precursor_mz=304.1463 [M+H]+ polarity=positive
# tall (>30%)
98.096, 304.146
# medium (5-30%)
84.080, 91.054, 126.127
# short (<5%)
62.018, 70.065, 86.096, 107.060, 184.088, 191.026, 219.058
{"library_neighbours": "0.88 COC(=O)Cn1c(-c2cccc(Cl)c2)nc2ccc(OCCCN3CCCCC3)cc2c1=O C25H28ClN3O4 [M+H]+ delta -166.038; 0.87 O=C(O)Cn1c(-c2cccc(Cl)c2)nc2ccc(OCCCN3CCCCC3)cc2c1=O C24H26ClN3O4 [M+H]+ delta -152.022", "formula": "C18H22ClNO", "diagnostic_ions": "84.080 = tetrahydropyridinium (piperidine type)", "smiles": "c12ccccc1c(OCCCN1CCCCC1)ccc2Cl", "instrument": "Orbitrap ID-X", "collision_energy": "NCE 20/45/60 merged"}
